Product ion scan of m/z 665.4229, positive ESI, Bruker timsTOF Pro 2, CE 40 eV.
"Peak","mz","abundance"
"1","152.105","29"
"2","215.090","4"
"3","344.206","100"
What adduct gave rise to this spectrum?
[2M+Na]+
Molecular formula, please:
C16H27N5O2
Structure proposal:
Cc1cc(CNC(=O)N2CCCC2C(C)(C)O)nc(N(C)C)n1
